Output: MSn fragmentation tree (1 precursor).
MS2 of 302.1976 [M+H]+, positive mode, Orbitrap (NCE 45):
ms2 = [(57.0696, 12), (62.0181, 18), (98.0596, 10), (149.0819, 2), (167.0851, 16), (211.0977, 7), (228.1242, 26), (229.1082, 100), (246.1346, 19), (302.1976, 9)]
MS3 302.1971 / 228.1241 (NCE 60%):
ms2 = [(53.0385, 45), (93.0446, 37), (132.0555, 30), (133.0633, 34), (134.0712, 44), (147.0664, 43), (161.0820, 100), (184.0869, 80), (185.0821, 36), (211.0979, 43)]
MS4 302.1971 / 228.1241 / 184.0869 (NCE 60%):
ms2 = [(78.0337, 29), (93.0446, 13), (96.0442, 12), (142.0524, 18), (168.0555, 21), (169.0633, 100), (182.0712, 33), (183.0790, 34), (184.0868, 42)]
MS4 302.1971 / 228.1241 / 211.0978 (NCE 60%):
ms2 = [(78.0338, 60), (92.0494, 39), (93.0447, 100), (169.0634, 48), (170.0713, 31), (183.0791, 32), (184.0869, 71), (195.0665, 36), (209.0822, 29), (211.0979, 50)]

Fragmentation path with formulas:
C16H24N5O+, minus C4H10O gives C12H14N5+, minus CH4N2 gives C11H10N3+
C16H24N5O+, minus C4H10O gives C12H14N5+, minus H3N gives C12H11N4+
Give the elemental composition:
C16H23N5O
State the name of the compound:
N-tert-butyl-1-{3-methyl-3H-imidazo[4,5-b]pyridin-2-yl}pyrrolidine-3-carboxamide
What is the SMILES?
Cn1c(N2CCC(C(=O)NC(C)(C)C)C2)nc2cccnc21
